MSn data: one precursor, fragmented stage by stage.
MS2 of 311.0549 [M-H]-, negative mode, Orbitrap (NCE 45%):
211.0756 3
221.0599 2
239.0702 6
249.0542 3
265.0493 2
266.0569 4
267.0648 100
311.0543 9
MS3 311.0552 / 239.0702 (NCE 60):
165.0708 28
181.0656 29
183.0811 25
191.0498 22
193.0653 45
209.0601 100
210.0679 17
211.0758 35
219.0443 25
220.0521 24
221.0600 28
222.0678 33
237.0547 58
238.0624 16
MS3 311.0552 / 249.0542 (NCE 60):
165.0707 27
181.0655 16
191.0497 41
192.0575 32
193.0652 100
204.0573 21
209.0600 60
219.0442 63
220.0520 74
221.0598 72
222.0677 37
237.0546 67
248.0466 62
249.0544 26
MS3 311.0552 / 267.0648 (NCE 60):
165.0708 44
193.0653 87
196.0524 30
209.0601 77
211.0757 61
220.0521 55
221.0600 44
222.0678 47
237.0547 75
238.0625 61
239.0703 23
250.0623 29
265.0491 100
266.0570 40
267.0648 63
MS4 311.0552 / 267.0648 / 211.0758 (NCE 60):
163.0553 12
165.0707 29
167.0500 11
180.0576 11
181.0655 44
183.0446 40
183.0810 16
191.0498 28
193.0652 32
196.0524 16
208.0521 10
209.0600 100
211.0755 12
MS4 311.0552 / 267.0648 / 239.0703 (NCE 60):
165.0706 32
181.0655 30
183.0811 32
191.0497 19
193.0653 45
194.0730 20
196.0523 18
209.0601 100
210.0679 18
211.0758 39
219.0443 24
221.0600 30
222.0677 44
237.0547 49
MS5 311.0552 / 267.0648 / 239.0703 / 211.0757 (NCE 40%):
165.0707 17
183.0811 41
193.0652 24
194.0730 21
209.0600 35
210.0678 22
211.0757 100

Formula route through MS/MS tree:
C17H11O6-, minus C2O3 gives C15H11O3-
C17H11O6-, minus CH2O3 gives C16H9O3-
C17H11O6-, minus CO2 gives C16H11O4-, minus C2O2 gives C14H11O2-
C17H11O6-, minus CO2 gives C16H11O4-, minus CO gives C15H11O3-, minus CO gives C14H11O2-
FORMULA	C17H12O6
CLASS	Benzenoids > Naphthalenes > Naphthalenecarboxylic acids and derivatives
SMILES	O=C(O)c1cc(-c2ccc(O)c(O)c2)c2cc(O)c(O)cc2c1
NAME	KS IV
